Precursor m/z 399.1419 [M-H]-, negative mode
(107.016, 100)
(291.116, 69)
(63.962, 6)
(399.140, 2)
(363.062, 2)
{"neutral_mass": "400.1490", "candidate_formulas": "C16H22F2N6O2S (-0.3 ppm), C18H28N2O4S2 (+0.3 ppm), C10H22ClFN10O4 (-1.6 ppm); 73 CHNOPSFCl formulas within 5 ppm", "formula": "C18H28N2O4S2", "fragments": "291.116 C15H19N2O2S-; 63.962 O2S-", "smiles": "CCCS(=O)(=O)N1CCCc2cc(NS(=O)(=O)C3CCCCC3)ccc21", "instrument": "Orbitrap ID-X", "collision_energy": "NCE 15%"}
